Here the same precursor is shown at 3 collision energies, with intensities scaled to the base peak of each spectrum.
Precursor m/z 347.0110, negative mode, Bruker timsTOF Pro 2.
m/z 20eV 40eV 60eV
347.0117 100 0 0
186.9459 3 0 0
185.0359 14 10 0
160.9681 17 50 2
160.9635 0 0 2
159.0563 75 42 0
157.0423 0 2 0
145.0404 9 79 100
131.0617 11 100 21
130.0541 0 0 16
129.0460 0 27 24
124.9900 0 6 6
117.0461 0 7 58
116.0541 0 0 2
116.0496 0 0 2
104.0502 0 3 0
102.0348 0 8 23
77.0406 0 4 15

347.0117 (C15H9Cl2N4O2-) rules the low-energy spectrum, and 145.0404 (C8H5N2O-) rules the high-energy one.
Adduct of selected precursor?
[M-H]-
For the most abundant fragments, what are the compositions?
185.0359 C10H5N2O2-; 160.9681 C5H3Cl2N2-; 159.0563 C9H7N2O-; 145.0404 C8H5N2O-; 131.0617 C8H7N2-; 130.0541 C8H6N2-; 129.0460 C8H5N2-; 117.0461 C7H5N2-
Elemental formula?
C15H10Cl2N4O2
Connectivity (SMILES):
O=C(Cn1c(=O)cnc2ccccc21)Nc1cc(Cl)c(Cl)cn1
Name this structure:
N-(4,5-dichloropyridin-2-yl)-2-(2-oxo-1,2-dihydroquinoxalin-1-yl)acetamide
